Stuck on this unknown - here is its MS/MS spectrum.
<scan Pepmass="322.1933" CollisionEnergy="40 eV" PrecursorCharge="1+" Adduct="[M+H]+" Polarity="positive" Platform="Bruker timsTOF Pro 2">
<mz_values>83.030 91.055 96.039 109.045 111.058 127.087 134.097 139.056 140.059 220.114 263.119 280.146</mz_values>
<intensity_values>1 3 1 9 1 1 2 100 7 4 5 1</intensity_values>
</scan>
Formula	C17H24FN3O2
Smiles	COc1cc(F)cc(CN2CCC3C(C2)NC(=O)N3C(C)C)c1
Name	(3aR,7aS)-5-[(3-fluoro-5-methoxyphenyl)methyl]-1-(propan-2-yl)-octahydro-1H-imidazo[4,5-c]pyridin-2-one
